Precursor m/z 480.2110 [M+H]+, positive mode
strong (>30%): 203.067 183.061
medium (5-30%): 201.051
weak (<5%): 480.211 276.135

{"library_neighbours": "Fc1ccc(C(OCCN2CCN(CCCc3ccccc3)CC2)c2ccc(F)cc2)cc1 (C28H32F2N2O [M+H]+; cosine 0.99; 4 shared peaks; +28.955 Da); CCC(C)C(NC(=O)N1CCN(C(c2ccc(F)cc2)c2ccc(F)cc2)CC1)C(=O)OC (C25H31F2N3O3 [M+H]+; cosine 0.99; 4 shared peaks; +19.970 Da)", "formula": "C27H27F2N3O3", "rdbe": "15", "smiles": "COC(=O)c1ccccc1NC(=O)CN1CCN(C(c2ccc(F)cc2)c2ccc(F)cc2)CC1", "instrument": "Orbitrap ID-X", "collision_energy": "merged NCE 15/20/60"}
